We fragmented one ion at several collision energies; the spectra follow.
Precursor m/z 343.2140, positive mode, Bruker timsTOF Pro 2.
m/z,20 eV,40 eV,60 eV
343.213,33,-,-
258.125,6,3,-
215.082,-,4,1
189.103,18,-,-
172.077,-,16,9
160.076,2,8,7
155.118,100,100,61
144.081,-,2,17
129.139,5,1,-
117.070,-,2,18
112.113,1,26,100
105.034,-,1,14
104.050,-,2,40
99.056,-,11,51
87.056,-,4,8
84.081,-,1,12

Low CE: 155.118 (C8H15N2O+) most intense. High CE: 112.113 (C7H14N+) most intense.
Q: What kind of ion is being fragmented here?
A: [M+H]+
Q: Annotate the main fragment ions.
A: 189.103 C11H13N2O+; 172.077 C11H10NO+; 155.118 C8H15N2O+; 144.081 C10H10N+; 112.113 C7H14N+; 99.056 C4H7N2O+; 84.081 C5H10N+
Q: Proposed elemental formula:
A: C19H26N4O2
Q: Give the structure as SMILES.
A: O=C(NCCc1coc(-c2ccccc2)n1)NCCN1CCCCC1
